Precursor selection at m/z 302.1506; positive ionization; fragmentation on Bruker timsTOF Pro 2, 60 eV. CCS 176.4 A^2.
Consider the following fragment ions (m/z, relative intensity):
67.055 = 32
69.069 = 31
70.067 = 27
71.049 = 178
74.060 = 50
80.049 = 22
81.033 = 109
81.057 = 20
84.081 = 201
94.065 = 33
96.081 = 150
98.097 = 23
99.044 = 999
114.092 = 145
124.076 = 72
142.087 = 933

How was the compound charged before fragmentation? [M+H]+
Formula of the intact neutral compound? C16H19N3O3
Can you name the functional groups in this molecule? carboxylic acid; tertiary amine; benzene ring; piperidine
Any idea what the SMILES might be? c1cc(C)ccc1-c1noc(CN2CCCC(C(=O)O)C2)n1
Chemical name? 1-{[3-(4-methylphenyl)-1,2,4-oxadiazol-5-yl]methyl}piperidine-3-carboxylic acid
